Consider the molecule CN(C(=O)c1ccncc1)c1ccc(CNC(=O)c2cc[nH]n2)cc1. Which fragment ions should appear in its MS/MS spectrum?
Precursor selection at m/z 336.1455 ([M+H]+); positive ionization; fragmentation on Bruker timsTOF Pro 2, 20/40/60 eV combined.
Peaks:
78.034 (17%) "C5H4N+"
95.024 (5%) "C4H3N2O+"
106.029 (13%) "C6H4NO+"
119.061 (100%) "C7H7N2+"
213.103 (5%) "C13H13N2O+"
225.103 (55%) "C14H13N2O+"
336.145 (14%) "C18H18N5O2+"
Collision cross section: 171.2
